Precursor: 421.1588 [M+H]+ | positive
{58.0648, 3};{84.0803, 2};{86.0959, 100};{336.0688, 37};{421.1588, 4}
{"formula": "C24H24N2O3S", "class": "1-benzopyrans", "smiles": "c1oc2c(CN3CCCCC3)c(O)c(CC)cc2c(=O)c1-c1nc2ccccc2s1", "name": "SZL P1-41", "instrument": "Orbitrap ID-X", "collision_energy": "NCE 30%"}
